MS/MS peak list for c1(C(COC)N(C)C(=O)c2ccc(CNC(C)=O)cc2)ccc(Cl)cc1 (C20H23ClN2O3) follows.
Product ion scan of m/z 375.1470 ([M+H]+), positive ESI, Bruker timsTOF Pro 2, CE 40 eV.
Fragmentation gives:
**+++ (30-100%)** 176.0715 [C10H10NO2+]; 169.0425 [C9H10ClO+]; 148.0764 [C9H10NO+]; 137.0161 [C8H6Cl+]; 134.0696; 120.0817 [C8H10N+]
**++ (5-30%)** 207.1136 [C11H15N2O2+]; 151.0314 [C9H8Cl+]; 139.0319 [C8H8Cl+]; 136.0765 [C8H10NO+]; 106.0659 [C7H8N+]; 105.0707 [C8H9+]; 103.0552 [C8H7+]; 102.0472 [C8H6+]; 91.0552 [C7H7+]
**+ (0-5%)** 118.0419
Ion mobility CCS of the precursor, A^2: 195.6
